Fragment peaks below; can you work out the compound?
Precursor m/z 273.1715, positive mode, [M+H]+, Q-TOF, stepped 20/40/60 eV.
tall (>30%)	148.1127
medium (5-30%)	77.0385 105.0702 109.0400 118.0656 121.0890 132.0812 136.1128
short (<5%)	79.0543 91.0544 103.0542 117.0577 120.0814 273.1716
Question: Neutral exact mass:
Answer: 272.1637
Question: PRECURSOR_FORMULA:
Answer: C15H21N4O+
Question: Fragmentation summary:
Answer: 148.1127 C10H14N+, 136.1128 C9H14N+, 132.0812 C9H10N+, 121.0890 C8H11N+, 118.0656 C8H8N+, 109.0400 C5H5N2O+, 105.0702 C8H9+, 77.0385 C6H5+
Question: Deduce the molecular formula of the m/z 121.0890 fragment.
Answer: C8H11N+
Question: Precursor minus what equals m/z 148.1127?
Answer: C5H7N3O
Question: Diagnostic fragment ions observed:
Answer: 91.0544 = benzyl/tropylium, 77.0385 = phenyl
Question: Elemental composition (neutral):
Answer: C15H20N4O
Question: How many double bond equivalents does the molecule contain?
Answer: 8
Question: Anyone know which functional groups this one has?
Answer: amide, aniline nitrogen, benzene ring, pyrazole
Question: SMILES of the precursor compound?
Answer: Cc1ccc(CNC(=O)c2cnn(C)c2)c(N(C)C)c1
